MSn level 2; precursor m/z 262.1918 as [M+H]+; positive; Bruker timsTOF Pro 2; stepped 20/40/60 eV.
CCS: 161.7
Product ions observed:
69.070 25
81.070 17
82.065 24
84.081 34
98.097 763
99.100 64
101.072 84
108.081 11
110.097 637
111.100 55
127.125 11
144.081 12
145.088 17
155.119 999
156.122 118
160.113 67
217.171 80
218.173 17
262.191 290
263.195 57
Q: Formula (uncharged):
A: C15H23N3O
Q: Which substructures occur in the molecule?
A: amide; tertiary amine; aniline nitrogen; benzene ring; piperidine
Q: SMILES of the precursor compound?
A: c1cc(C)ccc1NC1CCN(C(C)C(N)=O)CC1
